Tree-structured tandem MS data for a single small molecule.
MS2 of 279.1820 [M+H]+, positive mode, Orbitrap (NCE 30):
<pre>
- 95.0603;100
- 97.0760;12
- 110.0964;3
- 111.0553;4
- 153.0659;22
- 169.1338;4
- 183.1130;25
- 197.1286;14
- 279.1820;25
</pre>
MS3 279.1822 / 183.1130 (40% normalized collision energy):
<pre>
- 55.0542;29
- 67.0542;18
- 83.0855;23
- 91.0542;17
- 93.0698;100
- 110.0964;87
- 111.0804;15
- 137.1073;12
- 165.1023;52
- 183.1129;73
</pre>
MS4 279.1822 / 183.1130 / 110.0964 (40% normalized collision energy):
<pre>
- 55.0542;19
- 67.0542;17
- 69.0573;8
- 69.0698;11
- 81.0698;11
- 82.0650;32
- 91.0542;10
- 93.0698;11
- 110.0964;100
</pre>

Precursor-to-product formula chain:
C14H23N4O2+, minus C5H8N2 gives C9H15N2O2+, minus C2H3NO2 gives C7H12N+
Assigned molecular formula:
C14H22N4O2
What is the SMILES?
C1CC2NCCC2(NC(=O)COCc2nccn2C)C1
